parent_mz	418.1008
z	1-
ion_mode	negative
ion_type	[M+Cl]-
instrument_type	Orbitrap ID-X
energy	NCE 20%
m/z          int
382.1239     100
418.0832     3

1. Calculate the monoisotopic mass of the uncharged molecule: 383.1315
2. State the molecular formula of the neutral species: C17H22FN3O4S
3. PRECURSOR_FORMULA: C17H22ClFN3O4S-
4. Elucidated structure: CCOc1ccc(S(=O)(=O)Nc2cnn(CC3CCOCC3)c2)cc1F
